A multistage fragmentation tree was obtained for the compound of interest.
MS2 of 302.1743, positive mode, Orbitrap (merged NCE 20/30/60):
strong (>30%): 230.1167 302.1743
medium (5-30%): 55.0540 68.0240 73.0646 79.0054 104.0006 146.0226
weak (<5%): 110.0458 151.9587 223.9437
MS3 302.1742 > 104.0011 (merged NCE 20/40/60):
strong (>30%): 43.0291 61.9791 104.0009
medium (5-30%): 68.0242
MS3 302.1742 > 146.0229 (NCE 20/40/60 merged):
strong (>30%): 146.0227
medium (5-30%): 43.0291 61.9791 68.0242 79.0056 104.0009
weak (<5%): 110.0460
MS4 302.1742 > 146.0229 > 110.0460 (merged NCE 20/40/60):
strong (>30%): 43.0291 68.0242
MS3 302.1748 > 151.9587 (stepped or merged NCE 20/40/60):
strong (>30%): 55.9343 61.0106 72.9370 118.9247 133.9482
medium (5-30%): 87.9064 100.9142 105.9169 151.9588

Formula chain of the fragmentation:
C13H25ClN5O+ -(C10H20O)-> C3H5ClN5+ -(ClH)-> C3H4N5+
Ion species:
[M+H]+
Formula:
C13H24ClN5O
Compound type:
Aminotriazines
Any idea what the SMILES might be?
C(CCCCC)Nc1nc(Cl)nc(NC(C)(C)CO)n1
